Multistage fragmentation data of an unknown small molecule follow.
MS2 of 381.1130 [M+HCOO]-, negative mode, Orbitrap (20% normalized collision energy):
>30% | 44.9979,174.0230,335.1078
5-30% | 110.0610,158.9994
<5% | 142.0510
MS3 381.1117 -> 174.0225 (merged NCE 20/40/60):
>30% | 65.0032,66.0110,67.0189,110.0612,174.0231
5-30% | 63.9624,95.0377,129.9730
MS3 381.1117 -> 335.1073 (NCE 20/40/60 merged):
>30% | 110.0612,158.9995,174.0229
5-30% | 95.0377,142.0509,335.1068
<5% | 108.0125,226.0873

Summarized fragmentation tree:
C17H21N2O6S- -(C11H13NO3)-> C6H8NO3S-
C17H21N2O6S- -(CH2O2)-> C16H19N2O4S-
{"formula": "C16H20N2O4S", "smiles": "CN(C)S(=O)(=O)c1ccc(C(=O)NCCCc2ccccc2)o1"}
